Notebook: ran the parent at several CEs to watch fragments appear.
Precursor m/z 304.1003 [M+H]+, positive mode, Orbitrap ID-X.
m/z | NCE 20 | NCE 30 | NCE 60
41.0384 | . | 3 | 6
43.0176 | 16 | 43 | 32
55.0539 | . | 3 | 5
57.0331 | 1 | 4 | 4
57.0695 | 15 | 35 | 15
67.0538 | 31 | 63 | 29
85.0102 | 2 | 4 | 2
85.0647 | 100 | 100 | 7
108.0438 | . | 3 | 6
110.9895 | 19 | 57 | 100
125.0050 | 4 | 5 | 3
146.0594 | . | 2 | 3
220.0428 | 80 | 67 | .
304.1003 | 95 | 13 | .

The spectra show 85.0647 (C5H9O+) as the strongest signal at low energy, with 110.9895 (C5H3OS+) taking its place at high energy.
Q: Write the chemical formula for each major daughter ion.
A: 220.0428 C11H10NO2S+; 110.9895 C5H3OS+; 85.0647 C5H9O+; 67.0538 C5H7+; 57.0695 C4H9+; 43.0176 C2H3O+
Q: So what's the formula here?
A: C16H17NO3S
Q: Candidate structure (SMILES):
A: O=C(Nc1ccc(OCC2CCCO2)cc1)c1cccs1
Q: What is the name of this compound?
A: N-[4-(tetrahydro-2-furanylmethoxy)phenyl]-2-thiophenecarboxamide
